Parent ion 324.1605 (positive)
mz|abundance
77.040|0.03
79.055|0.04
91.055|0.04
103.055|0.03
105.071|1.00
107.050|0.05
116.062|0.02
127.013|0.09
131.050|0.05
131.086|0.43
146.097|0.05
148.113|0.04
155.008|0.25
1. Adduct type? [M+H]+
2. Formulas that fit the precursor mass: C12H23ClFN5O2 (+2.5 ppm), C20H21NO3 (+3.3 ppm), C12H22F5NO3 (+3.8 ppm), C15H30ClNS2 (+7.4 ppm); 31 CHNOPSFCl formulas within 10 ppm
3. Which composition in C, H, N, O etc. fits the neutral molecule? C20H21NO3
4. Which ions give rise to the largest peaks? 148.113 C10H14N+, 146.097 C10H12N+, 131.086 C10H11+, 131.050 C9H7O+, 107.050 C7H7O+, 105.071 C8H9+, 91.055 C7H7+, 79.055 C6H7+
5. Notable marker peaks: 91.055 = benzyl/tropylium; 77.040 = phenyl
6. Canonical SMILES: O=C(O)C(CC(=O)N1CCCc2ccccc2C1)c1ccccc1
7. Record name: 4-oxo-2-phenyl-4-(2,3,4,5-tetrahydro-1H-2-benzazepin-2-yl)butanoic acid
8. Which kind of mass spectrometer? Bruker timsTOF Pro 2
9. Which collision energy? 40 eV
